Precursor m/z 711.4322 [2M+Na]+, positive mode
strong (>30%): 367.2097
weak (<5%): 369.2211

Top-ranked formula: C19H28N4O2. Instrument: Bruker timsTOF Pro 2. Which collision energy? 40 eV. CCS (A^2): 273.2.
